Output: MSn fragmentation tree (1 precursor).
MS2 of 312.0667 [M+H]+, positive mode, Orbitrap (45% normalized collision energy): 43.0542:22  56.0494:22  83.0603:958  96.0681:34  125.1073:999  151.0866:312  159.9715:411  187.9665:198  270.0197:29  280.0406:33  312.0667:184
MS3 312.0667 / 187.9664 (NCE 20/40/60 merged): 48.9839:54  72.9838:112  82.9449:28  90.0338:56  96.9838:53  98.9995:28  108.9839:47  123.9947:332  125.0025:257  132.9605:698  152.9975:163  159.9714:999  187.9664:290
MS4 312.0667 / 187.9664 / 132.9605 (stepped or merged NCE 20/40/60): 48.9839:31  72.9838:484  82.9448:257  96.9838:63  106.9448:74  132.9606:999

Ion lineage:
C14H16Cl2N3O+, minus C7H12N2 gives C7H4Cl2NO+, minus C2HNO gives C5H3Cl2+
1. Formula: C14H15Cl2N3O
2. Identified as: N-(2,3-dichlorophenyl)-2-methyl-5-propylpyrazole-3-carboxamide
3. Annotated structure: CCCc1cc(C(=O)Nc2cccc(Cl)c2Cl)n(C)n1
